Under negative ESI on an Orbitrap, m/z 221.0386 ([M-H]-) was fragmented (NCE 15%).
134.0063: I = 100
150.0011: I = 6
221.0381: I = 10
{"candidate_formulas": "C8H12FO4P (+0.7 ppm), C10H10N2O2S (-1.9 ppm), C5H11ClN6S (+2.0 ppm); 9 CHNOPSFCl formulas within 5 ppm", "formula": "C10H10N2O2S", "smiles": "C(=O)(O)CN(C)c1nc2ccccc2s1"}
